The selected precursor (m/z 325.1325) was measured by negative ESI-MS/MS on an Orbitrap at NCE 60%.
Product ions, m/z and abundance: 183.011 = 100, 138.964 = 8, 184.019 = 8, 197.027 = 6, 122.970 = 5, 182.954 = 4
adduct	[M+Cl]-
formula	C16H22N2O3
smiles	COc1cc(C)c(NC(=O)C2CCCC(=O)N2)c(C)c1C
